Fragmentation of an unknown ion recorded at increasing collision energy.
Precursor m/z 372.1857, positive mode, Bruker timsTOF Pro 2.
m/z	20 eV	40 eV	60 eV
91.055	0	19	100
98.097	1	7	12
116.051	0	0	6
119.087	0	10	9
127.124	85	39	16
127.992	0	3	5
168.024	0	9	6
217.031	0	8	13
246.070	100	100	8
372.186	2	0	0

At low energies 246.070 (C12H12N3OS+) dominates the spectrum; 91.055 (C7H7+) does so at high energies.
Q: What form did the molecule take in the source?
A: [M+H]+
Q: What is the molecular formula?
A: C19H25N5OS
Q: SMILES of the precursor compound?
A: C(=O)(Nc1nnc(C(CC)c2ccccc2)s1)N1CCN(C2CC2)CC1
